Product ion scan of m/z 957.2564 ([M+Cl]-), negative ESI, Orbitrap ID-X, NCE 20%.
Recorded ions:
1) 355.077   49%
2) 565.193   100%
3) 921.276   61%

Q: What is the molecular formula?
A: C46H47ClN8O9S
Q: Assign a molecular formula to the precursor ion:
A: C46H47Cl2N8O9S-
Q: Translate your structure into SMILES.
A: C1(CC(=O)Nc2ccc(OCCOCCOCCOCCNc3cccc4c3C(=O)N(C3CCC(=O)NC3=O)C4=O)cc2)N=C(c2ccc(Cl)cc2)c2c(sc(C)c2C)-n2c(C)nnc21
